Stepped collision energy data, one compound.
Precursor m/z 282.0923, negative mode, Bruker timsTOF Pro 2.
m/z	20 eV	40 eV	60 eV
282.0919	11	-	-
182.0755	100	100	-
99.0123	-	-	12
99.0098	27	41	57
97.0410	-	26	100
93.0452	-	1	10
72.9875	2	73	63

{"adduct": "[M-H]-", "fragments": "182.0755 C8H12N3S-, 99.0098 C4H3O3-", "formula": "C12H17N3O3S", "name": "3-[(5-cyclohexyl-1,3,4-thiadiazol-2-yl)carbamoyl]propanoic acid", "smiles": "O=C(O)CCC(=O)Nc1nnc(C2CCCCC2)s1"}
